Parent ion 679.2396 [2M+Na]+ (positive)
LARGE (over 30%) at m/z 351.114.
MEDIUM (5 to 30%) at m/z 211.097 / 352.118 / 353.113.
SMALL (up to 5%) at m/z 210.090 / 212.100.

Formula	C18H20N2O2S
Precursor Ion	C36H40N4NaO4S2+
Fragments	351.114 C18H20N2NaO2S+
Instrument	Bruker timsTOF Pro 2
Collision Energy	40 eV
Ccs	251.9
